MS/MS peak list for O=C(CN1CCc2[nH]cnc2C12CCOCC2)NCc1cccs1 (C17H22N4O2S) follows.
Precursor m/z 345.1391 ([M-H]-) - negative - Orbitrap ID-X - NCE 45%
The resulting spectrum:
# Major [> 30 %]
82.9956,192.1135
# Moderate [5–30 %]
41.9981,133.0769
